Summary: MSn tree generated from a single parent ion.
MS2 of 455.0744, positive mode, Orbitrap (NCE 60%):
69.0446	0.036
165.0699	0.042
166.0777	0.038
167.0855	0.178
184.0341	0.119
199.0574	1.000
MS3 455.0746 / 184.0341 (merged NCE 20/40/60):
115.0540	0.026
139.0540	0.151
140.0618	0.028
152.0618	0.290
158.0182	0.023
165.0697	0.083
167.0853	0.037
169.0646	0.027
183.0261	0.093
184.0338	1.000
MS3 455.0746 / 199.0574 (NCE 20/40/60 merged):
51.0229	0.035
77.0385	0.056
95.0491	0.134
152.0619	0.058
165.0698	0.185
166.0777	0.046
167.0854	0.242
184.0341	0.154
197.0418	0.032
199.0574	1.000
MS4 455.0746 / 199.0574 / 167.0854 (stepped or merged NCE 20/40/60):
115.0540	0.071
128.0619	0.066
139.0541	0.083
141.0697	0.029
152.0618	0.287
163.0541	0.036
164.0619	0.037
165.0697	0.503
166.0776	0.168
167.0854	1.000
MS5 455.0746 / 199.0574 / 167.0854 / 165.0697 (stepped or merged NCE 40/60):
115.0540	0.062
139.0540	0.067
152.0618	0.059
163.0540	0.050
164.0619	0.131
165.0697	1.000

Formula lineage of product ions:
C24H21Cl2N2OS+, minus C12H13Cl2N2O gives C12H8S+
C24H21Cl2N2OS+, minus C11H10Cl2N2O gives C13H11S+, minus S gives C13H11+, minus H2 gives C13H9+
1. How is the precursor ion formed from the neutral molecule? [M+H]+
2. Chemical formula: C24H20Cl2N2OS
3. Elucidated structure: Clc1ccc(C(Cn2ccnc2)OCc2ccc(Sc3ccccc3)cc2)c(Cl)c1
4. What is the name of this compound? Fenticonazole
